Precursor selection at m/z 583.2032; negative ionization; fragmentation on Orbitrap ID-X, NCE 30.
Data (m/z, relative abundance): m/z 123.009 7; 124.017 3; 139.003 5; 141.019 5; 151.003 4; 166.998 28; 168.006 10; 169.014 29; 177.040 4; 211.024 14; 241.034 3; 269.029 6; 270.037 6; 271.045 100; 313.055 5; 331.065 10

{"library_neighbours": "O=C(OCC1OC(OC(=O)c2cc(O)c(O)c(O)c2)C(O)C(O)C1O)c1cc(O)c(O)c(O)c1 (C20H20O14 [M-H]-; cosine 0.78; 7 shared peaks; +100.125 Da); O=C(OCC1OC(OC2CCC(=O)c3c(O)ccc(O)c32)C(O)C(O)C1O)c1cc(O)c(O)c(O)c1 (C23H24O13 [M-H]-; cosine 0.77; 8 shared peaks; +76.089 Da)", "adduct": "[M-H]-", "neutral_mass": "584.2105", "formula": "C27H36O14", "smiles": "CC(C)(O)C=C1C(=O)C(C)(C)C(=O)C(C)(C)C1(O)OC1OC(COC(=O)c2cc(O)c(O)c(O)c2)C(O)C(O)C1O"}
